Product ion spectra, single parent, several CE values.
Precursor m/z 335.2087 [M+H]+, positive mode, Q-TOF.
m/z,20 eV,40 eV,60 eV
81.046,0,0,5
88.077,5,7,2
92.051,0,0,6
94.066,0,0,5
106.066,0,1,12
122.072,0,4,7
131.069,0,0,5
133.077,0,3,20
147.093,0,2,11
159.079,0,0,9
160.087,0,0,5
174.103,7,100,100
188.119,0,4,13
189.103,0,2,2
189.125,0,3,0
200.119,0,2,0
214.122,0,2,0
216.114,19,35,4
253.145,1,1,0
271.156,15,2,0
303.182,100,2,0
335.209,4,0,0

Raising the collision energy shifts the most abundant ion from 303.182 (C16H23N4O2+) to 174.103 (C10H12N3+).
Fragments	303.182 C16H23N4O2+; 271.156 C15H19N4O+; 216.114 C12H14N3O+; 188.119 C11H14N3+; 174.103 C10H12N3+
Formula	C17H26N4O3
Smiles	COC(OC)C(C)NC(=O)CCc1c(C)nc2cc(C)nn2c1C
